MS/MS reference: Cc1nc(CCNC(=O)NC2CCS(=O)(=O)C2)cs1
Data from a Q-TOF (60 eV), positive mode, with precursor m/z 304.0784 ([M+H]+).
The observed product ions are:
**s 30-100%** 126.038 [C6H8NS+], 85.012 [C4H5S+]
**m 5-30%** 114.038 [C5H8NS+]
**w 0-5%** 113.030 [C5H7NS+], 82.066 [C5H8N+]
